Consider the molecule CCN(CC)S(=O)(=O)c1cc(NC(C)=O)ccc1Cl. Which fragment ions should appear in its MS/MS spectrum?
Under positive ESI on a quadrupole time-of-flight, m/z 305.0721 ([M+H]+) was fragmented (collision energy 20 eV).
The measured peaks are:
#MZ;Int. [%]
72.0808;100
168.0218;32
231.9831;15
277.0408;25
305.0724;77
Collision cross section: 160.9
